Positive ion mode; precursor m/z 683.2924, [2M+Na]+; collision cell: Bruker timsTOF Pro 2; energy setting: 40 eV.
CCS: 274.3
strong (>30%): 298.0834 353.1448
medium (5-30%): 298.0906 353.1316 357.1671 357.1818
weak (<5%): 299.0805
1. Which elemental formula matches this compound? C17H22N4OS
